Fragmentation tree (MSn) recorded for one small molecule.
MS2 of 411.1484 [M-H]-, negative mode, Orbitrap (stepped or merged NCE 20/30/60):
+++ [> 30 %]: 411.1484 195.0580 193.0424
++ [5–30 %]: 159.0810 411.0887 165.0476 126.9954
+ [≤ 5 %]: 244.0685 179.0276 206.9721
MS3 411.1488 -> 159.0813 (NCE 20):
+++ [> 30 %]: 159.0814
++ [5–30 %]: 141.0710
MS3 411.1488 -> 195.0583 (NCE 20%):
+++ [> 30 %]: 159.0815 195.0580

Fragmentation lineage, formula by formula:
C23H24ClN2O3- -(C12H13ClN2O2)-> C11H11O-
C23H24ClN2O3- -(C12H12N2O2)-> C11H12ClO-
Molecular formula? C23H25ClN2O3
Top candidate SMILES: c1(C2(CNC(=O)c3ccc4c(c3)CCC(=O)N4C)CCOCC2)ccc(Cl)cc1
